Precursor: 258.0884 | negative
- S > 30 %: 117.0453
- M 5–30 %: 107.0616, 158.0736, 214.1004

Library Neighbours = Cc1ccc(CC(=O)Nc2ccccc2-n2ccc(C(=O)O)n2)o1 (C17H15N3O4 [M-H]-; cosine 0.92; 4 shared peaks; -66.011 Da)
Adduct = [M-H]-
Candidate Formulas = C13H13N3O3 (-0.1 ppm), C8H16F3N3OS (-3.6 ppm), C11H10FN7 (-9.6 ppm); 20 CHNOPSFCl formulas within 10 ppm
Formula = C13H13N3O3
Neutral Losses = CO2 (carbon dioxide) to 214.1004
Smiles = CCC(=O)Nc1ccccc1-n1ccc(C(=O)O)n1
Instrument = Bruker timsTOF Pro 2
Collision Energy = 20 eV
Ccs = 219.7
